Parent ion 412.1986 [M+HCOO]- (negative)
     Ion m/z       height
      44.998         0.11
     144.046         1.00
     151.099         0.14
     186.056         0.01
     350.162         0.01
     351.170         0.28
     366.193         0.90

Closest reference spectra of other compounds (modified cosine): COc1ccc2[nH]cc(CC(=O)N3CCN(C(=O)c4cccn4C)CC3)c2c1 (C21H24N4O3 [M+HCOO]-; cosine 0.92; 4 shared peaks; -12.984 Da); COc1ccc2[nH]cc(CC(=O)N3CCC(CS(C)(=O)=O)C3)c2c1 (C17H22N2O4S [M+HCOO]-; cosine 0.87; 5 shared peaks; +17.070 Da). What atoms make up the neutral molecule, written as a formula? C20H25N5O2. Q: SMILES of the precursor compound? CCn1cnnc1C1CCN(C(=O)Cc2c[nH]c3ccc(OC)cc23)CC1. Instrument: Orbitrap ID-X, MSn scans merged into one pseudo-MS2. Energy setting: merged NCE 15/20/40/60.
